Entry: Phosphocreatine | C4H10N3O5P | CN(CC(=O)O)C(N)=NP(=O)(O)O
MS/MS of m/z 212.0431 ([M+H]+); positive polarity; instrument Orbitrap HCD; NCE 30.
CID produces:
44.0494 100 C2H6N+
90.0547 80 C3H8NO2+
114.0659 46 C4H8N3O+
123.9791 26
122.9952 25 CH4N2O3P+
87.0549 6 C3H7N2O+
